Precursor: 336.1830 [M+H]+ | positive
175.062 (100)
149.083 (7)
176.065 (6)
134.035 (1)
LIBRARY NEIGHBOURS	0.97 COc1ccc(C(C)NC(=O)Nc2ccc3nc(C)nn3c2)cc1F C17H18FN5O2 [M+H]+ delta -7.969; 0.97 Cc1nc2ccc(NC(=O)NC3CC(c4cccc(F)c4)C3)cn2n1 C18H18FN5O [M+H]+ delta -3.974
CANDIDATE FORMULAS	C19H21N5O (+3.3 ppm), C15H27ClFN3O2 (-5.5 ppm), C10H24F3N5O4 (-6.9 ppm), C16H27F2NO2S (+8.0 ppm); 25 CHNOPSFCl formulas within 10 ppm
FORMULA	C19H21N5O
FRAGMENTS	175.062 C8H7N4O+; 149.083 C7H9N4+
RDBE	12
GROUPS	urea; benzene ring; pyridine
NAME	1-[(2-methyl-2,3-dihydro-1H-inden-2-yl)methyl]-3-{2-methyl-[1,2,4]triazolo[1,5-a]pyridin-6-yl}urea
SMILES	Cc1nc2ccc(NC(=O)NCC3(C)Cc4ccccc4C3)cn2n1
INSTRUMENT	Bruker timsTOF Pro 2
COLLISION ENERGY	40 eV
CCS	183.8
